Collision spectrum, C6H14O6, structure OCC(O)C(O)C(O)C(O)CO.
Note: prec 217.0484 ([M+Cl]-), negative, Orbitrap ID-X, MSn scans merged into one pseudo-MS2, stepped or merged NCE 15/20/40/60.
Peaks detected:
55.0187 [118] "C3H3O-"
59.0136 [430] "C2H3O2-"
71.0137 [357] "C3H3O2-"
83.0137 [89] "C4H3O2-"
85.0294 [65] "C4H5O2-"
89.0243 [267] "C3H5O3-"
101.0243 [488] "C4H5O3-"
119.0349 [188] "C4H7O4-"
163.0611 [138] "C6H11O5-"
181.0714 [1000] "C6H13O6-"
217.0476 [760]
